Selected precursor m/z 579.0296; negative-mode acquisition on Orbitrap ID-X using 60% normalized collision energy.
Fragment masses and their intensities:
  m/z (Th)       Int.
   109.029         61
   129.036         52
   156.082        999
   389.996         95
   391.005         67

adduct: [M+HCOO]-
formula: C25H18Cl3FN2O4
smiles: Cc1cn(C(=O)c2c(-c3c(Cl)cc(Cl)cc3Cl)noc2C(C)(C)F)c2cccc(C=CC(=O)O)c12
name: Safusidenib
